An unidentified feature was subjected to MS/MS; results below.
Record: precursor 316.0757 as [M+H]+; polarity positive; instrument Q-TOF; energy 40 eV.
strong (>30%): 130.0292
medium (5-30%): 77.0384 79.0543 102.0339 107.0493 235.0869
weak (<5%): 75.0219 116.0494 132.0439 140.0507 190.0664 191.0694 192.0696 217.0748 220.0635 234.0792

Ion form [M+H]+; neutral M computed as 316.0757 - 1.0073 = 315.0684.
Accurate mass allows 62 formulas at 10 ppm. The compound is C15H13N3O3S (+2.1 ppm, 11 rings plus double bonds).
Fragment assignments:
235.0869 C15H11N2O+, loss of H3NO2S
234.0792 C15H10N2O+, loss of H4NO2S
130.0292 C8H4NO+, loss of C7H10N2O2S
107.0493 C7H7O+, loss of C8H7N3O2S
102.0339 C7H4N+, loss of C8H10N2O3S
79.0543 C6H7+, loss of C9H7N3O3S
77.0384 C6H5+, loss of C9H9N3O3S; phenyl
So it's Cc1ccc(NC(=O)c2cccc(C#N)c2)cc1S(N)(=O)=O, which fits C15H13N3O3S.
